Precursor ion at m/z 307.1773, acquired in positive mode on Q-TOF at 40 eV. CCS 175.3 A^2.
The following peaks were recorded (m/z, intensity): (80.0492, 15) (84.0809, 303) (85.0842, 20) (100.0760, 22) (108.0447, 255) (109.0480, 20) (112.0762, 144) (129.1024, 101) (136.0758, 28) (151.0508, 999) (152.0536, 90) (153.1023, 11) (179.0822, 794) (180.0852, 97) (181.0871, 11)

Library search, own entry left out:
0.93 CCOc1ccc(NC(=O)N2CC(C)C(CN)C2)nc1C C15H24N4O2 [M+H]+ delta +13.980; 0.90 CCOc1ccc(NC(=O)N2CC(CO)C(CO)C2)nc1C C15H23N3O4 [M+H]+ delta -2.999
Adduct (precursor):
[M+H]+
What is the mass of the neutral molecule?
306.1692
What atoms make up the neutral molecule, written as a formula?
C15H22N4O3
Which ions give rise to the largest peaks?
179.0822 C9H11N2O2+; 151.0508 C7H7N2O2+; 84.0809 C5H10N+
Substructure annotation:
amide, urea, pyridine, pyrrolidine
Enter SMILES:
CCOc1ccc(NC(=O)N2CCC(C)(C(N)=O)C2)nc1C
